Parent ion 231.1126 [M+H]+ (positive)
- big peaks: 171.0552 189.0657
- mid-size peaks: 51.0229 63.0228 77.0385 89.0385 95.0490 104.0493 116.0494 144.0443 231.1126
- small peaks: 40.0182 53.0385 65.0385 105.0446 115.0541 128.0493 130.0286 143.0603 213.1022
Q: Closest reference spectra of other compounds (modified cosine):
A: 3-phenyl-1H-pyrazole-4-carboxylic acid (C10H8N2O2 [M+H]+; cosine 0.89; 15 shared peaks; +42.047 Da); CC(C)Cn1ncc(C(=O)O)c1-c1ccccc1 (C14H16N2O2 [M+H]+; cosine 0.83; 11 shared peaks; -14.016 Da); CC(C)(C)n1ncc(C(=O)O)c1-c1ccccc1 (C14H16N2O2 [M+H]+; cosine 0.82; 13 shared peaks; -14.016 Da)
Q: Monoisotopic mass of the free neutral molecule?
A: 230.1055
Q: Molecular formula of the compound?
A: C13H14N2O2
Q: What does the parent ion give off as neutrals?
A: C3H6 (propene) to 189.0657
Q: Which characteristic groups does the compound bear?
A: carboxylic acid, benzene ring, pyrazole
Q: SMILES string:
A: CC(C)n1ncc(C(=O)O)c1-c1ccccc1
Q: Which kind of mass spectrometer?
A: Orbitrap ID-X, MSn scans merged into one pseudo-MS2
Q: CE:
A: merged NCE 20/30/40/60
